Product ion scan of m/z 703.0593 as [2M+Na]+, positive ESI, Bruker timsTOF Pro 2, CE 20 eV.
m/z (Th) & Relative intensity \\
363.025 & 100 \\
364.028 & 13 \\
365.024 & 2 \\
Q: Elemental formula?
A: C14H13FN2O3S2
